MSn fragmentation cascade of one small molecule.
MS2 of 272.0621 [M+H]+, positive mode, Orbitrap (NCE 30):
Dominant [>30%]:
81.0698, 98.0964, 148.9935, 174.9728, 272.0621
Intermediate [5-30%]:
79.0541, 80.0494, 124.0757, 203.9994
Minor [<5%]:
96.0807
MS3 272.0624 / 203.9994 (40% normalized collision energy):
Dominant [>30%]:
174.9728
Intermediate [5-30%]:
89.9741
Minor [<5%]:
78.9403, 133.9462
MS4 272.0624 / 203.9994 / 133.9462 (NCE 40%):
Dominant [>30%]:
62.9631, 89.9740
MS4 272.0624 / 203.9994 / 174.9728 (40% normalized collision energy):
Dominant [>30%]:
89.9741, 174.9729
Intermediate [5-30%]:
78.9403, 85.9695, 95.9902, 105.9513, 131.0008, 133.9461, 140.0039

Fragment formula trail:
C11H15ClN3OS+, minus C5H8 gives C6H7ClN3OS+, minus CH3N gives C5H4ClN2OS+
{"formula": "C11H14ClN3OS", "smiles": "Clc1c(C)nsc1NC(=O)N1CC2CCCC21"}
